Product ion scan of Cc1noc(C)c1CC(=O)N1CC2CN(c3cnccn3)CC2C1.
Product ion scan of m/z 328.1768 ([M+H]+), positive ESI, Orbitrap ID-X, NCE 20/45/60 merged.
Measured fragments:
Intense (>30%): [68.049 [C4H6N+],110.060 [C6H8NO+],191.129 [C10H15N4+],328.177 [C17H22N5O2+]]
Moderate (5-30%): [44.049 [C2H6N+],122.071 [C6H8N3+]]
Faint (<5%): [42.034 [C2H4N+],43.018 [C2H3O+],81.045 [C4H5N2+],82.065 [C5H8N+],96.081 [C6H10N+],108.055 [C5H6N3+],124.076 [C7H10NO+],138.055 [C7H8NO2+],148.087 [C8H10N3+],165.102 [C9H13N2O+],189.113 [C10H13N4+]]
